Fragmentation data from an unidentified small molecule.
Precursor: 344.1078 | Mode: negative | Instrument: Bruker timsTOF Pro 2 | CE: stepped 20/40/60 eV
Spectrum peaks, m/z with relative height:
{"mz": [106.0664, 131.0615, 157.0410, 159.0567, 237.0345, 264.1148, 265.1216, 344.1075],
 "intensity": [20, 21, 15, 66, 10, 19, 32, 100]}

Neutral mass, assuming [M-H]-: 344.1078 + 1.0073 = 345.1151 Da.
72 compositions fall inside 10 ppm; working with C17H19N3O3S (+1.1 ppm; RDBE 10).
The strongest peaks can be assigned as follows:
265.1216 C16H15N3O-, loss of CH3O2S
264.1148 C16H14N3O-, loss of CH4O2S
159.0567 C9H7N2O-, loss of C8H11NO2S
131.0615 C8H7N2-, loss of C9H11NO3S
106.0664 C7H8N-, loss of C10H10N2O3S
Pieces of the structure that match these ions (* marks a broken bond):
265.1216 *N1CCc2c(NC(=O)C(C)c3cccnc3)cccc21
264.1148 *N1CCc2c(NC(=O)C(C)c3cccnc3)cccc21
159.0567 *C(=O)Nc1cccc2c1CCN2*
131.0615 *Nc1cccc2c1CCN2*
Structure: N(C(=O)C(C)c1cccnc1)c1cccc2c1CCN2S(C)(=O)=O (C17H19N3O3S).
